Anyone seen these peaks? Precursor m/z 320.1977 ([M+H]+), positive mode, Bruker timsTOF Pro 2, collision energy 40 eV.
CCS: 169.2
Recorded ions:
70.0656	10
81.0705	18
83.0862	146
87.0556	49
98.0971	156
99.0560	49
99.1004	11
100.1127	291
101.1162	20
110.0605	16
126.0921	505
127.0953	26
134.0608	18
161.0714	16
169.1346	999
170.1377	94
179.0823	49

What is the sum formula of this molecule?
C17H25N3O3
What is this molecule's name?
N-[2-(3-acetamidophenoxy)ethyl]-2-methylpiperidine-1-carboxamide
Assigned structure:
c1ccc(NC(C)=O)cc1OCCNC(=O)N1CCCCC1C
